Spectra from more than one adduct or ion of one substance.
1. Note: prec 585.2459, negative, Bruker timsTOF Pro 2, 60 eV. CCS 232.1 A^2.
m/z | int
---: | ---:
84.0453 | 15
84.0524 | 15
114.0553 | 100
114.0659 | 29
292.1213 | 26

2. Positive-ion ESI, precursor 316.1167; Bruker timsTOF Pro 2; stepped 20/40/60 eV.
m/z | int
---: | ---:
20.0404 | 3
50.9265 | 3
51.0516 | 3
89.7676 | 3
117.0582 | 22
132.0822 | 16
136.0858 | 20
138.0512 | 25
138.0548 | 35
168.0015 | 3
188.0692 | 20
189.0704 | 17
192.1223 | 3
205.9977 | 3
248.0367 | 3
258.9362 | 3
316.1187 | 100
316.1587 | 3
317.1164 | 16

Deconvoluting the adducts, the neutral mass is 293.1266 from 585.2459 as [2M-H]-, 293.1275 from 316.1167 as [M+Na]+.
What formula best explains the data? C15H19NO5
Peak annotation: from the [2M-H]- precursor, 292.1213 C15H18NO5-, 114.0553 C5H8NO2-, 84.0453 C4H6NO-
Structure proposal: COc1ccc(C(CC(=O)O)NC(=O)C2CCCO2)cc1
